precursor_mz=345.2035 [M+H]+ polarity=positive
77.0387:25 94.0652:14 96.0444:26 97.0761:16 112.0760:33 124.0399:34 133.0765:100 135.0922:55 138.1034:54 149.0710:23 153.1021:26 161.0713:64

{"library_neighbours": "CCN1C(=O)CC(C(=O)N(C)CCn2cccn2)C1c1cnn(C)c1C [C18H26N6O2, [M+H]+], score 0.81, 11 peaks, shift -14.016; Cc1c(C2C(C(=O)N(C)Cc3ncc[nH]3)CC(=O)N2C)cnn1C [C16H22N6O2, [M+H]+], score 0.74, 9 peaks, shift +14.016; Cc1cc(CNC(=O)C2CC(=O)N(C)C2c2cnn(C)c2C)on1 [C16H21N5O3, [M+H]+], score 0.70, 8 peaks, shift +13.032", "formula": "C17H24N6O2", "precursor_ion": "C17H25N6O2+", "fragments": "161.0713 C9H9N2O+; 135.0922 C8H11N2+; 133.0765 C8H9N2+", "smiles": "Cc1c(C2C(C(=O)N(C)CCn3cccn3)CC(=O)N2C)cnn1C", "instrument": "Bruker timsTOF Pro 2", "collision_energy": "60 eV", "ccs": "181.3"}
